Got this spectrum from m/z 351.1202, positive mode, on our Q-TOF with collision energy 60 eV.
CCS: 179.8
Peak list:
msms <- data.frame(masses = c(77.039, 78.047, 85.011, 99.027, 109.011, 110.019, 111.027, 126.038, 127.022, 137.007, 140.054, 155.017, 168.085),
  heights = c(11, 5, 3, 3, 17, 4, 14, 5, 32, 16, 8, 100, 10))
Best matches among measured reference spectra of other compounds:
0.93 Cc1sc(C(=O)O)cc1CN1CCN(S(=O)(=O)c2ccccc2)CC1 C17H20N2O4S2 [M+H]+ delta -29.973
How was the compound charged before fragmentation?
[M+H]+
Empirical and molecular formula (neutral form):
C17H22N2O2S2
Can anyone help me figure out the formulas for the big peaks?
155.017 C7H7O2S+, 137.007 C7H5OS+, 127.022 C6H7OS+, 111.027 C6H7S+, 109.011 C6H5S+
m/z 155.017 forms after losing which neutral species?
C10H16N2S
Proposed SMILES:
Cc1nc(C2CCCN(Cc3cc(C(=O)O)sc3C)C2)sc1C
